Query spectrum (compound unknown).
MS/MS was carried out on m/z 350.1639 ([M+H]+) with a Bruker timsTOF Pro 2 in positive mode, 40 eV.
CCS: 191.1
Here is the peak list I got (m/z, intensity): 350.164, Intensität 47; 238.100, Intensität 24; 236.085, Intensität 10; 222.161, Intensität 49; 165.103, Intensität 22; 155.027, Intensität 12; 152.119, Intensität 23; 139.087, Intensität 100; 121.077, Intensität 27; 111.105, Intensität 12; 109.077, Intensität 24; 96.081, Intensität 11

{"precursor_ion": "C18H25ClN3O2+", "formula": "C18H24ClN3O2", "rdbe": "8", "smiles": "OCCn1nccc1C1CCN(CCOc2ccc(Cl)cc2)CC1", "name": "2-(5-{1-[2-(4-chlorophenoxy)ethyl]piperidin-4-yl}-1H-pyrazol-1-yl)ethan-1-ol"}
